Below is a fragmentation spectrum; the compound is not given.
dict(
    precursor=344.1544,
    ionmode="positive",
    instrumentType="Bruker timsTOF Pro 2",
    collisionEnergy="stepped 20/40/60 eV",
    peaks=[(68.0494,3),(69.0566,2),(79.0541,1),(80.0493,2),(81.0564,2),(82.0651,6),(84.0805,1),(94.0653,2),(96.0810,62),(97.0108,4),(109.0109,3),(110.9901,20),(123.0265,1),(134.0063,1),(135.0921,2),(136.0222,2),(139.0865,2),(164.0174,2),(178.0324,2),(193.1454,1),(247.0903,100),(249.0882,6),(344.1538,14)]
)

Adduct [M+H]+ -> M = 344.1544 - 1.0073 = 343.1471 Da
50 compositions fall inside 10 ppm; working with C17H21N5OS (+1.3 ppm; RDBE 10).
Explaining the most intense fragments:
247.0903 C13H15N2OS+, loss of C4H7N3
96.0810 C6H10N+, loss of C11H12N4OS
82.0651 C5H8N+, loss of C12H14N4OS
The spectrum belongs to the C17H21N5OS compound Cc1nc(C)n(CC2CCCN2Cc2cc(-c3cccs3)on2)n1.
